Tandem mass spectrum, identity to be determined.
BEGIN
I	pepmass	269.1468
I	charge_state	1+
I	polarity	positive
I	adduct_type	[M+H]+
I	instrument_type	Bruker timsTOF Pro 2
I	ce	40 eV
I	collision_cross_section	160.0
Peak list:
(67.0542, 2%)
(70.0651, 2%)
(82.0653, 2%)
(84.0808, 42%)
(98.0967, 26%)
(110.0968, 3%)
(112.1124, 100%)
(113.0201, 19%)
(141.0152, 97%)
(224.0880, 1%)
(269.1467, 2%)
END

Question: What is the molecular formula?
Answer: C14H18F2N2O
Question: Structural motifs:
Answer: amide; tertiary amine; benzene ring; pyrrolidine; aryl fluoride
Question: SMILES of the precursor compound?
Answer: Fc1cc(F)cc(C(=O)NCC2CCCN2CC)c1
